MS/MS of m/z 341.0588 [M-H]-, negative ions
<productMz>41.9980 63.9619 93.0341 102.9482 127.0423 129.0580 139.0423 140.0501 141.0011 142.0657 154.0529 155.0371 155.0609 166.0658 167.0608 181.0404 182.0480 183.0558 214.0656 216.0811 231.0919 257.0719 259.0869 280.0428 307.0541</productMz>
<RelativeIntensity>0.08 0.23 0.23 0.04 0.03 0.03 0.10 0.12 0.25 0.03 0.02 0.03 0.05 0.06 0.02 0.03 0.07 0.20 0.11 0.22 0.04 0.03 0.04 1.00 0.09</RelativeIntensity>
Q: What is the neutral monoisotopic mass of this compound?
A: 342.0674
Q: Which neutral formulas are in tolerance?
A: C23H9F3 (+1.3 ppm), C14H16Cl2N4O2 (+3.1 ppm), C17H14N2O4S (-4.0 ppm), C14H15ClF4O3 (+4.4 ppm); 58 CHNOPSFCl formulas within 5 ppm
Q: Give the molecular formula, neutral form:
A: C17H14N2O4S
Q: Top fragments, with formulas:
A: 307.0541 C17H11N2O2S-, 280.0428 C16H10NO2S-, 183.0558 C11H7N2O-, 155.0609 C10H7N2-, 141.0011 C6H5O2S-, 140.0501 C10H6N-, 63.9619 O2S-, 41.9980 CNO-
Q: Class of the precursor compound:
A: Benzenoids > Benzene and substituted derivatives > Sulfanilides
Q: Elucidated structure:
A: O=C(C=CC#Cc1cccc(NS(=O)(=O)c2ccccc2)c1)NO
Q: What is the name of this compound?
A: oxamflatin
Q: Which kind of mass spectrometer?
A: Orbitrap ID-X
Q: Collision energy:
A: 60% (normalized)
